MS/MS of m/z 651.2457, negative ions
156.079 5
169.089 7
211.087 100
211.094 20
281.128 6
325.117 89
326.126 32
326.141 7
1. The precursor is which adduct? [2M-H]-
2. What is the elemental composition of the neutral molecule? C18H18N2O4
3. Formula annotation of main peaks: 281.128 C17H17N2O2-; 211.087 C13H11N2O-
4. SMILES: C1COC(C(=O)O)C1NC(=O)c1ccc(-c2ccccc2)nc1C
5. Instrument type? Bruker timsTOF Pro 2
6. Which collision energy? 60 eV
7. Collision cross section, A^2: 248.8
